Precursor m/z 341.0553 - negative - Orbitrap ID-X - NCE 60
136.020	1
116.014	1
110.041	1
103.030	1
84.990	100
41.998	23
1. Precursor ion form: [M-H]-
2. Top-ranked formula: C15H10F4N2O3
3. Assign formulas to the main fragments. 84.990 CF3O-; 41.998 CNO-
4. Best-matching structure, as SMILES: NC(=O)c1cc(NC(=O)c2ccccc2OC(F)(F)F)ccc1F
